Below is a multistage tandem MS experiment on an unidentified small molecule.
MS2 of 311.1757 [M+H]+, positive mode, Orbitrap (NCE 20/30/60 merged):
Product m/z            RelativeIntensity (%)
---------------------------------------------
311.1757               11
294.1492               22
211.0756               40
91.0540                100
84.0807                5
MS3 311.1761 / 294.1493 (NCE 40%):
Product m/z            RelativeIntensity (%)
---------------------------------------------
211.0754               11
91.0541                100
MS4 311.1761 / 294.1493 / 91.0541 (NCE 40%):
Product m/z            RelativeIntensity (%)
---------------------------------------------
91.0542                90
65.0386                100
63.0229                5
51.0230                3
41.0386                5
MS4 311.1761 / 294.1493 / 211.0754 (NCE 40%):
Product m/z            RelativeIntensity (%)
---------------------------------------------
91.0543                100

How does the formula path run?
C19H23N2O2+, minus H3N gives C19H20NO2+, minus C12H13NO2 gives C7H7+
C19H23N2O2+, minus H3N gives C19H20NO2+, minus C5H9N gives C14H11O2+
Formula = C19H22N2O2
Smiles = N(CC1(N)CCC1)C(=O)c1ccc(OCc2ccccc2)cc1
